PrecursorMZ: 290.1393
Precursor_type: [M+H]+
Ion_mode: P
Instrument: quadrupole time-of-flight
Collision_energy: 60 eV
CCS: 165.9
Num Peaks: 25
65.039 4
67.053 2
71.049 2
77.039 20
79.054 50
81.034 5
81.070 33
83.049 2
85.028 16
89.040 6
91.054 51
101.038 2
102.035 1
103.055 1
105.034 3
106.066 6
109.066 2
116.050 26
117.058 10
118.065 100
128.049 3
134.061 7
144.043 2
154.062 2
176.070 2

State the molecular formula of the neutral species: C16H19NO4. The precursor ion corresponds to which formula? C16H20NO4+. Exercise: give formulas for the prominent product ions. 118.065 C8H8N+; 117.058 C8H7N+; 116.050 C8H6N+; 91.054 C7H7+; 85.028 C4H5O2+; 81.070 C6H9+; 79.054 C6H7+; 77.039 C6H5+. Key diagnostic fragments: 91.054 = benzyl/tropylium; 77.039 = phenyl. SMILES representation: O=C(O)C1CN(C(=O)CCC2CCCO2)c2ccccc21. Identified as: 1-[3-(oxolan-2-yl)propanoyl]-2,3-dihydro-1H-indole-3-carboxylic acid.
